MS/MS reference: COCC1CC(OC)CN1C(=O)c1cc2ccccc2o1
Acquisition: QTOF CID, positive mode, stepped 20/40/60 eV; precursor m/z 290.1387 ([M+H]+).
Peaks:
INTENSE [above 30% of base peak]: 89.039	145.029	258.113	290.139 | MODERATE [5-30%]: 131.050	226.087 | FAINT [below 5%]: 97.065	158.061
CCS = 165.1
